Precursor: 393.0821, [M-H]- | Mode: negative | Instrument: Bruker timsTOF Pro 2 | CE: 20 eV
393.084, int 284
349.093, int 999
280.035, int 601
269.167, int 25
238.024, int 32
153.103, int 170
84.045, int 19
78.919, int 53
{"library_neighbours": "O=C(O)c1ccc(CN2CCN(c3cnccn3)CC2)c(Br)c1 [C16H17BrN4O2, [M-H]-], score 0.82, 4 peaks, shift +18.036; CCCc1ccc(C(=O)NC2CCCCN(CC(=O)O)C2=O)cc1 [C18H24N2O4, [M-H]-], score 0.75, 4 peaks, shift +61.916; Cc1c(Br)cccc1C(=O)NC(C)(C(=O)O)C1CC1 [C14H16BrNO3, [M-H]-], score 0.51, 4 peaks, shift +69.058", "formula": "C18H23BrN2O3", "fragments": "349.093 C17H22BrN2O-, 280.035 C13H15BrNO-, 238.024 C11H13BrN-, 153.103 C8H13N2O-, 78.919 Br-", "neutral_losses": "CO2 (carbon dioxide) to 349.093", "diagnostic_ions": "78.919 = bromide", "smiles": "CCC(c1ccc(Br)cc1)N1CCN(C(=O)C2(C(=O)O)CC2)CC1"}
